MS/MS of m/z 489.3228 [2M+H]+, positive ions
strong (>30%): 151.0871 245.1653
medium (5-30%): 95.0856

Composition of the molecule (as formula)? C15H20N2O. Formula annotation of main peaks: 245.1653 C15H21N2O+, 151.0871 C8H11N2O+, 95.0856 C7H11+. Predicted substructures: amide, aniline nitrogen, benzene ring. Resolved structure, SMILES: CC(=O)Nc1cccc(NC2CCCC3CC32)c1. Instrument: Bruker timsTOF Pro 2. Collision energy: 20 eV. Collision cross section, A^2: 219.3.
